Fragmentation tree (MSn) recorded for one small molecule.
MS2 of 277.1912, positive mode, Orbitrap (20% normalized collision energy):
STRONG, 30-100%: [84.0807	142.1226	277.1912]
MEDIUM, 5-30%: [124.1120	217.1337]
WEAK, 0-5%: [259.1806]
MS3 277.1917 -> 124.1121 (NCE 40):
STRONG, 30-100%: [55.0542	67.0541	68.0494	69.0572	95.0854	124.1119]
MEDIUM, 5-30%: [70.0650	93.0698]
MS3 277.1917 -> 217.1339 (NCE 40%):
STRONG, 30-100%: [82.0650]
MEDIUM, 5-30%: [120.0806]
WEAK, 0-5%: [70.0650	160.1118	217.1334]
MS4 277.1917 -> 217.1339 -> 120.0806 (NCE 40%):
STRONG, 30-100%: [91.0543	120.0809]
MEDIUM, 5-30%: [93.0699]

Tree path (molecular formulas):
C16H25N2O2+ -(C8H11NO2)-> C8H14N+
C16H25N2O2+ -(C3H8O)-> C13H17N2O+ -(C5H7NO)-> C8H10N+
Adduct: [M+H]+
Formula: C16H24N2O2
Name: 2-[2-(2-hydroxypropyl)pyrrolidin-1-yl]-N-(2-methylphenyl)acetamide
Smiles: Cc1ccccc1NC(=O)CN1CCCC1CC(C)O
